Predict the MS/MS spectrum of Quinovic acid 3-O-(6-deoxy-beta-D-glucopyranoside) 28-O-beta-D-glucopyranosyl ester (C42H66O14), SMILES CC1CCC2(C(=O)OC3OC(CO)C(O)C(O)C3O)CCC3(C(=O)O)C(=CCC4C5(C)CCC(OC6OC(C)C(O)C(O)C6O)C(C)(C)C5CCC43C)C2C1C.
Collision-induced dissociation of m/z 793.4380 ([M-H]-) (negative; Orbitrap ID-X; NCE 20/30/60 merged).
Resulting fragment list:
59.0135(27)[C2H3O2-] 71.0135(38)[C3H3O2-] 89.0242(51)[C3H5O3-] 101.0241(40)[C4H5O3-] 113.0242(30)[C5H5O3-] 119.0347(31)[C4H7O4-] 161.0451(14)[C6H9O5-] 179.0558(41)[C6H11O6-] 587.3948(100)[C35H55O7-]
